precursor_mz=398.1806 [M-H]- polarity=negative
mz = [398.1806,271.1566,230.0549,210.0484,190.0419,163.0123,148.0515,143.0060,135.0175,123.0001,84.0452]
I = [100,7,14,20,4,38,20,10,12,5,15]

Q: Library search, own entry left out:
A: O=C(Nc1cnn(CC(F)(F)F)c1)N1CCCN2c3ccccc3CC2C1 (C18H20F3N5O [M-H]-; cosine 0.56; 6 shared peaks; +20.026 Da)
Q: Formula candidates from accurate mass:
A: C18H24F3N5O2 (-0.8 ppm), C13H25ClF3N9 (+1.3 ppm), C19H29NO8 (-3.6 ppm); 40 CHNOPSFCl formulas within 5 ppm
Q: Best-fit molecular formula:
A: C18H24F3N5O2
Q: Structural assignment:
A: O=C(Nc1cn(CC(F)(F)F)nc1C1CC1)N1CCC(N2CCCC2=O)CC1
Q: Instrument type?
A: Orbitrap ID-X
Q: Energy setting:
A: NCE 20/45/60 merged
